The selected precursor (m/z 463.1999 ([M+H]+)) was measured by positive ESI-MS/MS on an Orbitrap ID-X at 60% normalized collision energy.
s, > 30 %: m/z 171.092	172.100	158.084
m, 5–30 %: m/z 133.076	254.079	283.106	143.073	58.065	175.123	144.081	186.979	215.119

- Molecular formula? C25H26F4N2O2
- Structural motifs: alcohol; aniline nitrogen; benzene ring; pyridine; trifluoromethyl; aryl fluoride
- Propose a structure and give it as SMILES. Cc1ccc2c(NCC(O)(CC(C)(C)c3cc(F)cc4c3OCC4)C(F)(F)F)cccc2n1
- Record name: Mapracorat
